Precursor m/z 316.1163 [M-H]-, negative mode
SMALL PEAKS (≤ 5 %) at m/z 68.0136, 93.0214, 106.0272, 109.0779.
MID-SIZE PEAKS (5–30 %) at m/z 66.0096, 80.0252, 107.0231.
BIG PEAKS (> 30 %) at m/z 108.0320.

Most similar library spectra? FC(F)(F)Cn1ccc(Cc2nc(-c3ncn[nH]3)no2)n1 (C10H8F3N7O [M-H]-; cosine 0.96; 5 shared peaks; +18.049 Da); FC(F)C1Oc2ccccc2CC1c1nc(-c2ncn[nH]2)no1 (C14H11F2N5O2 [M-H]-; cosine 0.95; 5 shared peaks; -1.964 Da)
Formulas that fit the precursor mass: C13H15N7O3 (-0.2 ppm), C11H17F2N7S (+0.5 ppm), C21H19NS (-0.8 ppm); 46 CHNOPSFCl formulas within 10 ppm
Assigned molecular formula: C13H15N7O3
Fragment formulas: 108.0320 C3H2N5-, 107.0231 C5H3N2O-, 68.0136 C3H2NO-, 66.0096 C2N3-
Ring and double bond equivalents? 10
Any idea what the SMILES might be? CC(C)CC(NC(=O)c1ccon1)c1nc(-c2nnc[nH]2)no1
Name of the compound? N-{3-methyl-1-[3-(4H-1,2,4-triazol-3-yl)-1,2,4-oxadiazol-5-yl]butyl}-1,2-oxazole-3-carboxamide
MS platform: Bruker timsTOF Pro 2
CE: 60 eV
CCS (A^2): 240.6
